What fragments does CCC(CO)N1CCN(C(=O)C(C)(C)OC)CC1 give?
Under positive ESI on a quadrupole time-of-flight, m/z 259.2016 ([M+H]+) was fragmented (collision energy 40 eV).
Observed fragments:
73.0649 = 100, 84.0685 = 9, 85.0760 = 6, 87.0919 = 13, 125.1078 = 4, 128.1073 = 3, 159.1493 = 12, 199.1811 = 6
